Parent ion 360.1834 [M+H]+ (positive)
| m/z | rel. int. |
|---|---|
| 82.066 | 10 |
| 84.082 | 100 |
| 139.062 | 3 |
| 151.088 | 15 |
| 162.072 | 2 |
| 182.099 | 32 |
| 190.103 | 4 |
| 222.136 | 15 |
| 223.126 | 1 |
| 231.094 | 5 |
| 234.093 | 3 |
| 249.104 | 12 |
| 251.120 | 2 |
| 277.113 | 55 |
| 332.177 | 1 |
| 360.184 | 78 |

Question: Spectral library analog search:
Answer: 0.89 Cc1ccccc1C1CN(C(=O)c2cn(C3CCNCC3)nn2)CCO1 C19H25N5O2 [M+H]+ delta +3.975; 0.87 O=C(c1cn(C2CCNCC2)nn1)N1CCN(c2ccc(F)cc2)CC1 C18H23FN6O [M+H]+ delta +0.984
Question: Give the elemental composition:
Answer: C18H22FN5O2
Question: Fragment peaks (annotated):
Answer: 182.099 C10H13FNO+; 139.062 C5H7N4O+; 84.082 C5H10N+; 82.066 C5H8N+
Question: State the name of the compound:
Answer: 2-(2-fluorophenyl)-4-[1-(piperidin-4-yl)-1H-1,2,3-triazole-4-carbonyl]morpholine
Question: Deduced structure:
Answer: O=C(c1cn(C2CCNCC2)nn1)N1CCOC(c2ccccc2F)C1
Question: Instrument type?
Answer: Bruker timsTOF Pro 2
Question: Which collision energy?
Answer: 20 eV
Question: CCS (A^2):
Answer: 185.0
